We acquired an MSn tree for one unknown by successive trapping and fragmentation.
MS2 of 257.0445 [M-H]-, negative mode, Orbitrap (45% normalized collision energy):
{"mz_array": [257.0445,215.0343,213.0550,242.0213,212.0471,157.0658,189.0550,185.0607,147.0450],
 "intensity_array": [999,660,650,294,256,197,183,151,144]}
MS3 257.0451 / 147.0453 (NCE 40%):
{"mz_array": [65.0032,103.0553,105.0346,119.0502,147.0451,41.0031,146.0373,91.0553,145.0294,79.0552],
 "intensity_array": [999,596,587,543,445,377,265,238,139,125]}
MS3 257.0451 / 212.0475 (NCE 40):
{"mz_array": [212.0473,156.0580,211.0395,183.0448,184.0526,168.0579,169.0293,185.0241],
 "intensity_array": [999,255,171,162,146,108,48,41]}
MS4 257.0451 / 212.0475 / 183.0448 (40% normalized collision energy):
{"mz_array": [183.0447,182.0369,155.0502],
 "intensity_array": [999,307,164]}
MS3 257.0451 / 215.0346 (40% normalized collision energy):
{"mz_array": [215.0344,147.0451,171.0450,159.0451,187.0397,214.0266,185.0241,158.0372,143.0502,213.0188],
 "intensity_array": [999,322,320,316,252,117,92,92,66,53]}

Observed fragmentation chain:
C14H9O5-, minus CHO2 gives C13H8O3-, minus CHO gives C12H7O2-
C14H9O5-, minus C2H2O gives C12H7O4-
Provide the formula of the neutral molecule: C14H10O5. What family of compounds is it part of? Coumarins and derivatives. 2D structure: Cc1cc(O)cc2oc(=O)c3c(O)cc(O)cc3c12. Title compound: Alternariol.
